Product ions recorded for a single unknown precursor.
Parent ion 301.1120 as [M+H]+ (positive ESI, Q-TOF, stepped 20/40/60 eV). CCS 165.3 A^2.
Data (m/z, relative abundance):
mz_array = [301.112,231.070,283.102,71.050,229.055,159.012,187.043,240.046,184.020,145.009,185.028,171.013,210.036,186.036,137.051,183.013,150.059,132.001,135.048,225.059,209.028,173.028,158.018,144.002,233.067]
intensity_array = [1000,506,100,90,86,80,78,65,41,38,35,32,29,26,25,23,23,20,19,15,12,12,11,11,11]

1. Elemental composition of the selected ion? C14H19ClFN2O2+
2. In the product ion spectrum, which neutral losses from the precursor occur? H2O (water) to 283.102
3. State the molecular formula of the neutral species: C14H18ClFN2O2
4. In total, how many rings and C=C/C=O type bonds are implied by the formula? 6
5. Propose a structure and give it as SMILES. CCCC(=O)Nc1ccc(Cl)c(F)c1N1CCOCC1
6. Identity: N-[4-chloro-3-fluoro-2-(morpholin-4-yl)phenyl]butanamide
